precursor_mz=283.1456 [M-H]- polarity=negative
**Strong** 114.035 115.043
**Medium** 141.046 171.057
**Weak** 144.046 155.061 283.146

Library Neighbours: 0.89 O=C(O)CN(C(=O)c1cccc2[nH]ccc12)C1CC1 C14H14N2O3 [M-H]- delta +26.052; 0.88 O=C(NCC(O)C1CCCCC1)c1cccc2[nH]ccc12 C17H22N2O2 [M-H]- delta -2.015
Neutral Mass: 284.1525
Formula: C17H20N2O2
Fragments: 171.057 C10H7N2O-; 155.061 C10H7N2-; 141.046 C9H5N2-; 115.043 C8H5N-; 114.035 C8H4N-
Rdbe: 9
Groups: amide, benzene ring, indole, morpholine
Smiles: c1c(C(=O)N2CCOC3CCCCC32)ccc2cc[nH]c12
Instrument: Bruker timsTOF Pro 2
Collision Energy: 60 eV
Ccs: 172.3
